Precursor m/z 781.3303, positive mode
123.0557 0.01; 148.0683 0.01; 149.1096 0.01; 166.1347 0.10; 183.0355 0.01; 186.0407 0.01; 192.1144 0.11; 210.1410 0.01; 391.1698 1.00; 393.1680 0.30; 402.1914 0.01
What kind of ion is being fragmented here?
[2M+H]+
Which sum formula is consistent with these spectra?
C20H24ClFN4O
Which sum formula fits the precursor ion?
C40H49Cl2F2N8O2+
Hydrogen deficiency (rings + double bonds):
10
Functional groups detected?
urea; benzene ring; piperidine; pyrazole; aryl fluoride; aryl chloride
Annotation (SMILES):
N1(C(=O)NCC2(c3ccc(F)cc3Cl)CC2)CCCC(c2ccnn2C)C1
Instrument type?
Bruker timsTOF Pro 2
CE:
20/40/60 eV combined
Collision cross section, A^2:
265.4
